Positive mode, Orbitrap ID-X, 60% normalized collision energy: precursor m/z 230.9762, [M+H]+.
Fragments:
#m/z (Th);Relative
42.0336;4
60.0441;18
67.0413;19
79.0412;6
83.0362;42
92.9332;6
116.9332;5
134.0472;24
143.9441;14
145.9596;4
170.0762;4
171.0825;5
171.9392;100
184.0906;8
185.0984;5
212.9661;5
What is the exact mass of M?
229.9691
Formula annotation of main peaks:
212.9661 C7H6BrN2O+; 171.9392 C5H3BrNO+; 145.9596 C4H5BrN+; 143.9441 C4H3BrN+; 134.0472 C7H6N2O+; 79.0412 C5H5N+; 67.0413 C4H5N+; 60.0441 C2H6NO+
Which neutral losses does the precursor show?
H2O (water) to 212.9661
Composition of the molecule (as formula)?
C7H7BrN2O2
Detected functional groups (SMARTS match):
lactam, alcohol, aryl bromide
What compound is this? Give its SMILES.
c1c(Br)cc2n1C(O)CNC2=O
Identify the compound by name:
Mukanadin C
Occurrence, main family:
Agelasidae
